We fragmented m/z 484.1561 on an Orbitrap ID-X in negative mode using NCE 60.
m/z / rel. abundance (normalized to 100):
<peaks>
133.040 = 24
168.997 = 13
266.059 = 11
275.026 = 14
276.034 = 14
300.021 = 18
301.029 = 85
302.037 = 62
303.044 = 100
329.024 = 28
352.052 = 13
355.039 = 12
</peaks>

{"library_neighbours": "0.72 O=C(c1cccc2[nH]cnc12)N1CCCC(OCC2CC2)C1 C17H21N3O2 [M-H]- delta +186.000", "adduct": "[M-H]-", "neutral_mass": "485.1630", "candidate_formulas": "C21H34ClF2NO3S2 (-0.6 ppm), C21H25F6NO5 (-0.7 ppm), C24H25ClFN5O3 (+0.8 ppm), C19H25ClF5N5O2 (+3.5 ppm), C18H33Cl2F4N3OS (-4.9 ppm); 158 CHNOPSFCl formulas within 5 ppm", "formula": "C24H25ClFN5O3", "class": "Benzodiazines", "groups": "amide; tertiary amine; aniline nitrogen; benzene ring; pyrimidine; aryl fluoride; aryl chloride", "name": "Afatinib", "smiles": "CN(C)CC=CC(=O)Nc1cc2c(Nc3ccc(F)c(Cl)c3)ncnc2cc1OC1CCOC1"}
